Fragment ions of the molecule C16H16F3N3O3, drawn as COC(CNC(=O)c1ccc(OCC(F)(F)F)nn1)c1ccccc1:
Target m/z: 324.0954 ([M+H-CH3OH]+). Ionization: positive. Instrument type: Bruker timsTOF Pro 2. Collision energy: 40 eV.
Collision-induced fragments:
# dominant [> 30 %]
177.028 [C6H4F3N2O+]
# intermediate [5–30 %]
91.055 / 94.017 / 95.025 / 103.055 / 118.066 / 167.074 / 179.042 [C6H6F3N2O+] / 195.038 / 205.022 [C7H4F3N2O2+] / 233.042
# minor [≤ 5 %]
77.040
CCS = 183.2
